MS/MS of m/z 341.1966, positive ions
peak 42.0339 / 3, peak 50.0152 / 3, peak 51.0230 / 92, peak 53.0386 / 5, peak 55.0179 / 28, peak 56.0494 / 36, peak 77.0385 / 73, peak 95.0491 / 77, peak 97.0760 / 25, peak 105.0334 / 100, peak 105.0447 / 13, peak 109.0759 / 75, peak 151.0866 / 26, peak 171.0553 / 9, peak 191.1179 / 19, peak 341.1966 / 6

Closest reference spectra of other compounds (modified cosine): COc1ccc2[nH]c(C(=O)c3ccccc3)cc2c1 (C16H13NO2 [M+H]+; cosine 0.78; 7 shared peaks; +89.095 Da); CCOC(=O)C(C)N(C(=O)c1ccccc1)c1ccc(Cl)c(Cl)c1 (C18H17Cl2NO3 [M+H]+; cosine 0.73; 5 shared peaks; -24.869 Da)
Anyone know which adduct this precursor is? [M+H]+
neutral_monoisotopic_mass: 340.1899
Predicted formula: C19H24N4O2
Which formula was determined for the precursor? C19H25N4O2+
Any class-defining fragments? 105.0334 = benzoyl, 77.0385 = phenyl
Which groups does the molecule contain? amide; benzene ring; piperazine; pyrazole
Identify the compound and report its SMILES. Cc1c(CCC(=O)N2CCN(C(=O)c3ccccc3)CC2)cnn1C
Name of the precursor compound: 1-(4-benzoylpiperazin-1-yl)-3-(1,5-dimethyl-1H-pyrazol-4-yl)propan-1-one
MS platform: Orbitrap ID-X, MSn scans merged into one pseudo-MS2
CE: NCE 20/30/40/60 merged
